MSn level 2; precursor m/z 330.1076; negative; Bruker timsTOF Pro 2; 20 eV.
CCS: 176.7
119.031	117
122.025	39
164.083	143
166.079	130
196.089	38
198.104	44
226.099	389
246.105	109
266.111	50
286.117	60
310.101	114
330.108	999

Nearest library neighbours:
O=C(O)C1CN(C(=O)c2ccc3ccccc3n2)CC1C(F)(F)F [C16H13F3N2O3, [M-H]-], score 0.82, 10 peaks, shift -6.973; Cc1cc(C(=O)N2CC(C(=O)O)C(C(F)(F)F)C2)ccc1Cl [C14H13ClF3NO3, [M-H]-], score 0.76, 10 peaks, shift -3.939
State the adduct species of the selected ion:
[M-H]-
State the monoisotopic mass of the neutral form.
331.1144
Formulas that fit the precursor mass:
C14H16F3N3O3 (+1.5 ppm), C17H18FN3OS (-1.8 ppm), C17H13N7O (-9.9 ppm); 57 CHNOPSFCl formulas within 10 ppm
Which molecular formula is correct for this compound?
C14H16F3N3O3
Neutral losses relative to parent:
FH (hydrogen fluoride) to 310.101; CO2 (carbon dioxide) to 286.117
Index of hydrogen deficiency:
7
Suggested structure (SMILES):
CN(C)c1ccc(C(=O)N2CC(C(=O)O)C(C(F)(F)F)C2)cn1
